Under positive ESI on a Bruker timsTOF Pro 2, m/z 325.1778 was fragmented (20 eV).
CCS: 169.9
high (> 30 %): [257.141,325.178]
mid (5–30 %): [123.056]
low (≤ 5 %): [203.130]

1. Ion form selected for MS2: [M+H]+
2. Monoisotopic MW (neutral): 324.1699
3. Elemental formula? C17H20N6O
4. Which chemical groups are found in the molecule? amide, benzene ring, piperazine, imidazole, pyrazole
5. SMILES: O=C(CCn1cccn1)N1CCN(c2nc3ccccc3[nH]2)CC1
